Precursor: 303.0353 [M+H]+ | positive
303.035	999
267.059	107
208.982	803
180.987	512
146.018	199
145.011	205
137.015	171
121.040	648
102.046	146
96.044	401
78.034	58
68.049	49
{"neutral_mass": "302.0281", "formula": "C15H11ClN2OS", "smiles": "Cc1ccc2c(Cl)c(C(=O)Nc3cccnc3)sc2c1", "name": "3-chloro-6-methyl-N-(3-pyridinyl)-1-benzothiophene-2-carboxamide", "instrument": "Orbitrap ID-X, MSn scans merged into one pseudo-MS2", "collision_energy": "merged NCE 20/40/45/60"}
